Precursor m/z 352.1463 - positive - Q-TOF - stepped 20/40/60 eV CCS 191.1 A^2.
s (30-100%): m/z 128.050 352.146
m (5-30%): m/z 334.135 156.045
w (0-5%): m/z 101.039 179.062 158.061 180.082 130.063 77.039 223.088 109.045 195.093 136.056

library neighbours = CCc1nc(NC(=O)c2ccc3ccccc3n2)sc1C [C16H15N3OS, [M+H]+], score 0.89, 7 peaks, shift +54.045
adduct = [M+H]+
neutral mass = 351.1383
candidate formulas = C14H23ClF5NO (+0.5 ppm), C20H18FN3O2 (+2.0 ppm), C11H25Cl2F2N5O (-4.0 ppm), C11H22ClN7O4 (-9.0 ppm), C25H18FN (-9.4 ppm); 68 CHNOPSFCl formulas within 10 ppm
formula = C20H18FN3O2
fragments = 334.135 C20H17FN3O+, 179.062 C9H8FN2O+, 128.050 C9H6N+
smiles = O=C(Nc1cc(F)cc(N2CCOCC2)c1)c1ccc2ccccc2n1
name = N-[3-fluoro-5-(morpholin-4-yl)phenyl]quinoline-2-carboxamide
